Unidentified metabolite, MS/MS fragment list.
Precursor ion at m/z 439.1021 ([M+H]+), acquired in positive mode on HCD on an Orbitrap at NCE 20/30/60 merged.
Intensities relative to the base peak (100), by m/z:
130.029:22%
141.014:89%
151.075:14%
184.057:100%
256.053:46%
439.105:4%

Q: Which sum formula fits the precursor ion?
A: C24H18ClF2N2O2+
Q: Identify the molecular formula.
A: C24H17ClF2N2O2
Q: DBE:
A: 16
Q: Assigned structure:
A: Cc1cc(C23c4ccccc4C(=O)N2CCN3C(=O)c2ccc(F)c(F)c2)ccc1Cl
Q: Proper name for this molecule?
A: (R)-VU 6008667
